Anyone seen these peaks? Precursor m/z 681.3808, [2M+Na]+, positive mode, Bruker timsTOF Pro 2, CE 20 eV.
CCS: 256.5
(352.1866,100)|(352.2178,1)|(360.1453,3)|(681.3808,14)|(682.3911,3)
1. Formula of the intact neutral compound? C16H23N7O
2. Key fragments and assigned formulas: 352.1866 C16H23N7NaO+
